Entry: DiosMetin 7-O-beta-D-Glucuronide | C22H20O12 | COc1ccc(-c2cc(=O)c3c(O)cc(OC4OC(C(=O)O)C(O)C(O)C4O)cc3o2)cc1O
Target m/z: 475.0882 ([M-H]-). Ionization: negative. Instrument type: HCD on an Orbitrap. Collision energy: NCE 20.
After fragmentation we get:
- Strong (above 30% of base peak): 299.0548 113.0239 175.0241
- Medium (5-30%): 475.0871 85.0289 103.0030 59.0133
- Weak (below 5%): 99.0083 95.0134 71.0134
